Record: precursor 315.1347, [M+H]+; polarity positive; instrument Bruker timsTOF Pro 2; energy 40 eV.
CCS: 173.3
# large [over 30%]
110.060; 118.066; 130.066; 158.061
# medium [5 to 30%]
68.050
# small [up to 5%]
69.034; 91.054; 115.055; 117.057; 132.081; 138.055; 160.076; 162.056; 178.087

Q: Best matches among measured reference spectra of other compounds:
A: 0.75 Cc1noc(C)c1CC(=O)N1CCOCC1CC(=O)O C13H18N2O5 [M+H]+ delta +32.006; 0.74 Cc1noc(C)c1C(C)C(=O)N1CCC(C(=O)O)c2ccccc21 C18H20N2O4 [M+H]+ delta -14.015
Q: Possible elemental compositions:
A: C13H25F2O2PS (-2.1 ppm), C17H18N2O4 (+2.4 ppm), C12H24F2N2OS2 (-7.6 ppm), C8H17F3N8S (+8.0 ppm); 49 CHNOPSFCl formulas within 10 ppm
Q: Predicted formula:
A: C17H18N2O4
Q: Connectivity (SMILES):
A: n1oc(C)c(CC(=O)N2CC(CC(=O)O)c3ccccc32)c1C
